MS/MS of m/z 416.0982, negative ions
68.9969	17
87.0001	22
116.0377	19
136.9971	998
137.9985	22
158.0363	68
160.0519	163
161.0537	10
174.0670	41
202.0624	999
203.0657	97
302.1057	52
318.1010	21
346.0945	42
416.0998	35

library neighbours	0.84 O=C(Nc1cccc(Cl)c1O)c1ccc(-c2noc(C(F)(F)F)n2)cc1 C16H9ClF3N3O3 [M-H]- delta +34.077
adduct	[M-H]-
formula	C19H14F3N5O3
smiles	Cc1ccc(-c2n[nH]c(NC(=O)c3cccc(-c4noc(C(F)(F)F)n4)c3)c2C)o1
instrument	Bruker timsTOF Pro 2
collision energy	40 eV
ccs	202.8
